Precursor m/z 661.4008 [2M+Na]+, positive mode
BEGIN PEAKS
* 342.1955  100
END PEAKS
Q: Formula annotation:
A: C18H26FN3O
Q: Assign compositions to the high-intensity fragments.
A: 342.1955 C18H26FN3NaO+
Q: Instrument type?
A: Bruker timsTOF Pro 2
Q: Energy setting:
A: 40 eV
Q: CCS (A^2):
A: 252.6
